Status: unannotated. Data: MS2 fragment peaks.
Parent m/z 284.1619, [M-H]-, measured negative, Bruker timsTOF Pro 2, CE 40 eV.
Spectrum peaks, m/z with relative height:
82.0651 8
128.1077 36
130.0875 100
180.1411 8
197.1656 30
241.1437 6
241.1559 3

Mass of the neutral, [M-H]- basis: 284.1619 + 1.0073 = 285.1692 Da
Formula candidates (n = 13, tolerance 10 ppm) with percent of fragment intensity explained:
C13H23N3O4 +1.1 ppm, 100%
C10H24FN3O5 -2.9 ppm, 80%
C11H20FN7O -7.6 ppm, 100%
C12H26F2NO2P +7.9 ppm, 84%
C11H22F3N3O2 +9.7 ppm, 100%
Result: C13H23N3O4 (+1.1 ppm, RDBE 4). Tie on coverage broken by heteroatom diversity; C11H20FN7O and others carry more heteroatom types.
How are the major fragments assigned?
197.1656 C11H21N2O-, loss of C2HNO3
180.1411 C11H18NO-, loss of C2H4N2O3
130.0875 C6H12NO2-, loss of C7H10N2O2
128.1077 C7H14NO-, loss of C6H8N2O3
82.0651 C5H8N-, loss of C8H14N2O4
Pieces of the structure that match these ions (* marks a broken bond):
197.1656 *C(CC(C)C)NC(=O)C1CCCN(*)C1
130.0875 *NC(CC(C)C)C(=O)O
82.0651 *C1CCCN(*)C1
Hence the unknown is CC(C)CC(NC(=O)C1CCCN(C(N)=O)C1)C(=O)O, corresponding to C13H23N3O4.
Any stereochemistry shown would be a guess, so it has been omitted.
